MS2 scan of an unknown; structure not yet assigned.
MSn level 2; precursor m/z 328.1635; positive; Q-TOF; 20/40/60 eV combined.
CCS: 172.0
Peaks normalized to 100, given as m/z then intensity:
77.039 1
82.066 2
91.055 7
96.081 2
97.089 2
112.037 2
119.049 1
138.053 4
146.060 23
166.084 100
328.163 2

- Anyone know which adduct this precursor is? [M+H]+
- Exact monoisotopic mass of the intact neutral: 327.1558
- What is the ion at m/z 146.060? C9H8NO+
- Neutral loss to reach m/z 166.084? C9H10N2O
- Identify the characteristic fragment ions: 91.055 = benzyl/tropylium
- Elemental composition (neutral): C16H20F3N3O
- Annotation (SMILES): COc1ccc(CNC2CCC(C(F)(F)F)N(C)C2)cc1C#N
- What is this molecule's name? 2-methoxy-5-({[1-methyl-6-(trifluoromethyl)piperidin-3-yl]amino}methyl)benzonitrile
